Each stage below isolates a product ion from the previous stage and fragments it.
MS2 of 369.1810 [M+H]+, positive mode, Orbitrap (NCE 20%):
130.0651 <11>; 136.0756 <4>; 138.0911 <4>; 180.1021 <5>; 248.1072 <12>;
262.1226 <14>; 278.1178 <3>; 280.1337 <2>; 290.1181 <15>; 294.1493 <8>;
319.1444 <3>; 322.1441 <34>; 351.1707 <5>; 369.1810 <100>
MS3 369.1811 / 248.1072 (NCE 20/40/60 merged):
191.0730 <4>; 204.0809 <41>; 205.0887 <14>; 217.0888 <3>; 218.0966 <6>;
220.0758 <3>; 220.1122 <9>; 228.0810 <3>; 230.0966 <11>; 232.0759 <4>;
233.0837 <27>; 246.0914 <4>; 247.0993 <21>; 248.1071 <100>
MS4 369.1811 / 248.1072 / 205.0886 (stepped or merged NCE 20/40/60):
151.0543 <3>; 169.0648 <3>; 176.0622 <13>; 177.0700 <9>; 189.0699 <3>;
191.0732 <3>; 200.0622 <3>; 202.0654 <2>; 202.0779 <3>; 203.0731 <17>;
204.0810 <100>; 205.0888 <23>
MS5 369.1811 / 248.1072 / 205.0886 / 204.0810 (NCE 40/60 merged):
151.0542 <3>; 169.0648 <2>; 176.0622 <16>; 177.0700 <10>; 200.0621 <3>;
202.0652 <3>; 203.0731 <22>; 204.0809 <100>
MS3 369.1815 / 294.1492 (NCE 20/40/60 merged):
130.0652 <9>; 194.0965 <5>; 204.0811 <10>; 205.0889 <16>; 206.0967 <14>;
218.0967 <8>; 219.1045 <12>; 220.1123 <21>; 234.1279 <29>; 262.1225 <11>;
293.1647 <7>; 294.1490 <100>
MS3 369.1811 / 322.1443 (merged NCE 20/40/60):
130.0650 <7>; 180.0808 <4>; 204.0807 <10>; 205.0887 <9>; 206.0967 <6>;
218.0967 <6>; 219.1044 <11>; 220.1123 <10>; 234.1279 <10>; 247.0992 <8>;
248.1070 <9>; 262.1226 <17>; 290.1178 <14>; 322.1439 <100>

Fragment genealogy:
C21H25N2O4+, minus C4H11NO3 gives C17H14NO+, minus C2H3O gives C15H11N+, minus H gives C15H10N+
C21H25N2O4+, minus C2H5NO2 gives C19H20NO2+
C21H25N2O4+, minus CH5NO gives C20H20NO3+
{"formula": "C21H24N2O4", "class": "Alkaloids and derivatives > Vobasan alkaloids", "smiles": "CC=C1C[N+](C)([O-])C2Cc3c([nH]c4ccccc34)C(=O)CC1C2C(=O)OC"}
